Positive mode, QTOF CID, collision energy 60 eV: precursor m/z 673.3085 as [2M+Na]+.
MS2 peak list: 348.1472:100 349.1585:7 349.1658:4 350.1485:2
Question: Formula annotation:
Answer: C16H21F2N3O2
